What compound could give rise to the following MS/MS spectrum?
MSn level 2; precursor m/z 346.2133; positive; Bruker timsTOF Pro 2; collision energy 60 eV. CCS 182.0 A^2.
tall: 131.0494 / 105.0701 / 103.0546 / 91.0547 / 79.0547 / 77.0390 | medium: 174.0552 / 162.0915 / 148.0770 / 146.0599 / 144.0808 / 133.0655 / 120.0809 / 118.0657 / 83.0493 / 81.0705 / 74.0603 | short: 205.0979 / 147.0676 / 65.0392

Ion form [M+H]+; neutral M computed as 346.2133 - 1.0073 = 345.2060.
Candidates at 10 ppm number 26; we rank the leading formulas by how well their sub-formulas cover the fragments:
C19H27N3O3 +2.3 ppm, 100%
C24H27NO -9.4 ppm, 96%
C14H25F2N7O -8.2 ppm, 88%
C12H27N9OS +0.3 ppm, 87%
C19H27F4N -5.6 ppm, 86%
The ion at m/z 174.0552 discriminates the candidates: C19H27N3O3 gives C10H8NO2+, while C24H27NO offers no subformula.
Record: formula C19H27N3O3; mass accuracy +2.3 ppm; RDBE 8; chosen by fragment support.
Here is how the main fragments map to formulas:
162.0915 C10H12NO+, loss of C9H16N2O2
131.0494 C9H7O+, loss of C10H21N3O2
105.0701 C8H9+, loss of C11H19N3O3
103.0546 C8H7+, loss of C11H21N3O3
91.0547 C7H7+, loss of C12H21N3O3; benzyl/tropylium
79.0547 C6H7+, loss of C13H21N3O3
77.0390 C6H5+, loss of C13H23N3O3; phenyl
So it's CNC(=O)c1cccc(CCNC(=O)NC2CCOC(C3CC3)C2)c1, which fits C19H27N3O3.
